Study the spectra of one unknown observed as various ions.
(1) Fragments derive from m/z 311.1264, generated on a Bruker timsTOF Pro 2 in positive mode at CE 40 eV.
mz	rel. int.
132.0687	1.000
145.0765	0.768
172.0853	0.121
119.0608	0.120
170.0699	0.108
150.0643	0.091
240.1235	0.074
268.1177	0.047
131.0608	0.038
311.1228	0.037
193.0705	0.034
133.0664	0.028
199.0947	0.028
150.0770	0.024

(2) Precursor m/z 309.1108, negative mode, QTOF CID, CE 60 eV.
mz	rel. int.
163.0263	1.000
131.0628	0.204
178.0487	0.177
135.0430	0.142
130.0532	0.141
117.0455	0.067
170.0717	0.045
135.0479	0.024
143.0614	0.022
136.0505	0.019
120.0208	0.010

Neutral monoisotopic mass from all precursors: 310.1191 from 311.1264 as [M+H]+, 310.1181 from 309.1108 as [M-H]-.
1. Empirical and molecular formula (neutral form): C15H14N6O2
2. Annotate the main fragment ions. from the [M+H]+ precursor, 145.0765 C9H9N2+; 132.0687 C8H8N2+; 131.0608 C8H7N2+; 119.0608 C7H7N2+
3. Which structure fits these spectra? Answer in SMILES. c1(CCc2nc3ccccc3[nH]2)nc2c([nH]1)c(=O)[nH]c(=O)n2C
